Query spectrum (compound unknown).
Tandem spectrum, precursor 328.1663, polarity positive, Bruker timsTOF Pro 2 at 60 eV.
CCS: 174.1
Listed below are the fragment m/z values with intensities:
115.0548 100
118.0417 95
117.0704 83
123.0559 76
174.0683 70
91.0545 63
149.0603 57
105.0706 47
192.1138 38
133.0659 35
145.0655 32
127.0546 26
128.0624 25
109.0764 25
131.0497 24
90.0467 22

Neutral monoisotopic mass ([M+H]+): 328.1663 - 1.0073 = 327.1590 Da
The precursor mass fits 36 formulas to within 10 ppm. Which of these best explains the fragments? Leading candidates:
C11H21N9OS +0.1 ppm, 100%
C18H21N3O3 +2.2 ppm, 100%
C12H22N7O2P +5.4 ppm, 100%
C11H18FN9O2 +7.0 ppm, 100%
Rather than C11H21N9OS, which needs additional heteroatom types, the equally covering C18H21N3O3 is selected (+2.2 ppm, RDBE 10).
With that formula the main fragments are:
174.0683 C9H8N3O+, loss of C9H14O2
149.0603 C9H9O2+, loss of C9H13N3O
123.0559 C6H7N2O+, loss of C12H15NO2
118.0417 C6H4N3+, loss of C12H18O3
117.0704 C9H9+, loss of C9H13N3O3
115.0548 C9H7+, loss of C9H15N3O3
91.0545 C7H7+, loss of C11H15N3O3; benzyl/tropylium
Our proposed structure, COc1cc(C)nc(N2CCCC2c2ccc3c(c2)OCCO3)n1, matches the formula C18H21N3O3.
